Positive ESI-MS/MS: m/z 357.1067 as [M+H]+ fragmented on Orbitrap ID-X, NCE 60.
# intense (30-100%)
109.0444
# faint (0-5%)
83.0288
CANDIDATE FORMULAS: C19H17FN2O2S (-0.2 ppm), C10H21Cl2F3N4O2 (+0.2 ppm), C15H20ClF3O4 (-2.2 ppm), C16H18F2N2O3S (-3.4 ppm), C21H18ClFO2 (+4.2 ppm); 57 CHNOPSFCl formulas within 5 ppm
FORMULA: C19H17FN2O2S
DIAGNOSTIC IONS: 109.0444 = fluorobenzyl
GROUPS: thioether, benzene ring, aryl fluoride
SMILES: CCOc1ccc(-n2ccnc(SCc3ccccc3F)c2=O)cc1
